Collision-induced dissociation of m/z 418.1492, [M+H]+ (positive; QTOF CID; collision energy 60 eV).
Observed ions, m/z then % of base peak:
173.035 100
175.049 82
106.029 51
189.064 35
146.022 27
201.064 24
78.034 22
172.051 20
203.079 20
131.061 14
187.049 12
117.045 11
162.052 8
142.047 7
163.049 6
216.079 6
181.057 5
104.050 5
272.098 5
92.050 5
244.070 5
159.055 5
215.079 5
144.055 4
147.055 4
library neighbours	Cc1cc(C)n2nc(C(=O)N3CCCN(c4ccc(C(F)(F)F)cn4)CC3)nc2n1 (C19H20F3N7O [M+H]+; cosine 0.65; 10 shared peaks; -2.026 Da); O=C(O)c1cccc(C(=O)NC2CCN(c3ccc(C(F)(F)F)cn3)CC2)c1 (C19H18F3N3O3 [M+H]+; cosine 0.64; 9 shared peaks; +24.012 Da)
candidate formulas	C20H18F3N5O2 (+1.6 ppm), C17H20ClN9O2 (-2.2 ppm), C12H22F3N7O4S (+3.2 ppm), C20H23F4NO2S (+8.1 ppm), C16H23N3O10 (+8.6 ppm); 154 CHNOPSFCl formulas within 10 ppm
formula	C20H18F3N5O2
fragments	189.064 C8H8F3N2+, 175.049 C7H6F3N2+, 173.035 C9H5N2O2+, 146.022 C6H3F3N+, 106.029 C6H4NO+
smiles	O=C(c1cc(-c2cccnc2)on1)N1CCCN(c2ccc(C(F)(F)F)cn2)CC1
